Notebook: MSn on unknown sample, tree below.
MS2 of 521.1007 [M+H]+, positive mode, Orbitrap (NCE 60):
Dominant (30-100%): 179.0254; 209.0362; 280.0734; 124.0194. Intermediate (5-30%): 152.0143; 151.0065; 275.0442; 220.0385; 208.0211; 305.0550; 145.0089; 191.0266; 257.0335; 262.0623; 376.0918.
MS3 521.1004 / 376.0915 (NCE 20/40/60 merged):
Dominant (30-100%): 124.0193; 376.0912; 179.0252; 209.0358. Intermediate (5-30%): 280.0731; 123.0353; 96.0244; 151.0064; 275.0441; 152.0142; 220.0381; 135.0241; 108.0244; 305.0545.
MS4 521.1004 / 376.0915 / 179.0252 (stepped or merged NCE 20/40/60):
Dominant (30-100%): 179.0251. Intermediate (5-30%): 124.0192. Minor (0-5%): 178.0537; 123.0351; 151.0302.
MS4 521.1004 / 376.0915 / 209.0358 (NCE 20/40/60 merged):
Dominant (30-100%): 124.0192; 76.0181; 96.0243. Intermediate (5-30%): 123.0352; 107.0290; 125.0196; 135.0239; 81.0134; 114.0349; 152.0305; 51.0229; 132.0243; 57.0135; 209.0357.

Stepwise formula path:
C21H19ClF5N4O4+, minus C6H5ClFN gives C15H14F4N3O4+
{"formula": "C21H18ClF5N4O4", "class": "Anilides", "smiles": "CCn1c(CO)nn(-c2cc(OC(C)C(F)(F)F)c(C(=O)Nc3c(F)cccc3Cl)cc2F)c1=O"}
